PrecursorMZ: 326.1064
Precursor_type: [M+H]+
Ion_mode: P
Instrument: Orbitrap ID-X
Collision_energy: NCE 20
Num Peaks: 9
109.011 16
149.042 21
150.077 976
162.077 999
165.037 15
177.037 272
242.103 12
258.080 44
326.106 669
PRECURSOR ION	C16H16N5OS+
FORMULA	C16H15N5OS
RDBE	12
GROUPS	furan, thiophene, imidazole, pyrimidine
SMILES	Cn1cnc2c(NCC(c3ccsc3)c3ccco3)ncnc21
